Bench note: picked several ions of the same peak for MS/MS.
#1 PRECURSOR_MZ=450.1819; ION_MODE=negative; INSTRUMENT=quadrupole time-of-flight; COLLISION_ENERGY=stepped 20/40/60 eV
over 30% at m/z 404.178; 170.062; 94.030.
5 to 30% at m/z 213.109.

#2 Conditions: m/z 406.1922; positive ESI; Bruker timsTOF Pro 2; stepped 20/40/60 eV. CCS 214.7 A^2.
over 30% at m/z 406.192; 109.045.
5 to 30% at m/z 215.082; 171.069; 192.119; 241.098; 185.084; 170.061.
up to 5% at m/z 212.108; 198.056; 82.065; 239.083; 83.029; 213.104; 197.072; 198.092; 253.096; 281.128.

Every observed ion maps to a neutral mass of 405.1837 from 450.1819 as [M+HCOO]-; 405.1849 from 406.1922 as [M+H]+.
formula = C24H24FN3O2
fragments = from the [M+HCOO]- precursor, 404.178 C24H23FN3O2-, 94.030 C5H4NO-
smiles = O=C(NC1CCN(Cc2ccccc2F)CC1)c1cccc(Oc2ccncc2)c1
